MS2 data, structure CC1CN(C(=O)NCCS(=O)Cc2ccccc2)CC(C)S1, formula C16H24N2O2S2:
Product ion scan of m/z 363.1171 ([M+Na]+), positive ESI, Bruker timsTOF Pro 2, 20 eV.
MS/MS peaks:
210.082 (3)
223.088 (11)
232.040 (2)
272.063 (100)
274.060 (12)
363.116 (78)
